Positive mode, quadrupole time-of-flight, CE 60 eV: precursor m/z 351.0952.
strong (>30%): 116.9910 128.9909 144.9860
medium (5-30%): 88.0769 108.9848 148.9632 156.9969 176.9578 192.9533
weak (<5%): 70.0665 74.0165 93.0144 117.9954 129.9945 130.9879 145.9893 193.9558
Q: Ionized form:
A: [M+H]+
Q: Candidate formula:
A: C14H20ClFN2O3S
Q: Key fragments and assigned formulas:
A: 176.9578 C6H3ClFOS+; 128.9909 C6H3ClF+; 88.0769 C4H10NO+
Q: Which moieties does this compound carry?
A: tertiary amine; sulfonamide; benzene ring; morpholine; aryl fluoride; aryl chloride
Q: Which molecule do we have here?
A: 4-chloro-2-fluoro-N-[2-methyl-2-(morpholin-4-yl)propyl]benzene-1-sulfonamide
Q: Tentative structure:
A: CC(C)(CNS(=O)(=O)c1ccc(Cl)cc1F)N1CCOCC1
